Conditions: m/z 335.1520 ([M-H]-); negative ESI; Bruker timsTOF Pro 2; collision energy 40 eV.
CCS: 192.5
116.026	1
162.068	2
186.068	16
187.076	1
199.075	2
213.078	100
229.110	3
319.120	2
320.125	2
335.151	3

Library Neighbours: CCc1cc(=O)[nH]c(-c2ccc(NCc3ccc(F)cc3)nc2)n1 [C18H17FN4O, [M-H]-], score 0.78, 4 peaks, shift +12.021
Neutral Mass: 336.1586
Formula: C19H20N4O2
Smiles: COc1cccc(CNc2ccc(-c3nc(C)c(C)c(=O)[nH]3)cn2)c1
